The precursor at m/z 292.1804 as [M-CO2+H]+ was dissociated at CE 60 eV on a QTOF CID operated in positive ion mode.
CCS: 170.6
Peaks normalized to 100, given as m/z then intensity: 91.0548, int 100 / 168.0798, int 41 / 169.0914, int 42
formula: C20H21N3O2
smiles: O=C(c1cccc(CO)c1)N1CCCC(n2cnc3ccccc32)C1
